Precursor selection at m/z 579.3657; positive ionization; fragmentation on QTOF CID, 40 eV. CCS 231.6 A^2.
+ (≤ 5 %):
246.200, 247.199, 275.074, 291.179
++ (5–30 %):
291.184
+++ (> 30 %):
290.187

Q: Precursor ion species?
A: [2M+H]+
Q: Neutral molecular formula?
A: C16H23N3O2
Q: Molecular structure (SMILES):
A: CN1CCC(C2CCN(c3ncccc3C(=O)O)C2)CC1
